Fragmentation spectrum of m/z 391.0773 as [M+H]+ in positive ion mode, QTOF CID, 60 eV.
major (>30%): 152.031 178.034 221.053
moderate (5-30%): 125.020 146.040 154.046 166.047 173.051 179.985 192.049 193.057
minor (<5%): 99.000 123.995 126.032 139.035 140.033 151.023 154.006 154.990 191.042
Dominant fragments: 193.057 C10H7F2N2+; 192.049 C10H6F2N2+; 179.985 C8H3ClNO2+; 178.034 C9H4F2N2+; 173.051 C10H6FN2+
Formula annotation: C18H13ClF2N4O2
Functional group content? amide, benzene ring, pyrazole, aryl fluoride, aryl chloride
Which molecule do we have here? N-(4-carbamoyl-3-chlorophenyl)-1-(2,4-difluorophenyl)-5-methyl-1H-pyrazole-3-carboxamide
Structure, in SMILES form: Cc1cc(C(=O)Nc2ccc(C(N)=O)c(Cl)c2)nn1-c1ccc(F)cc1F
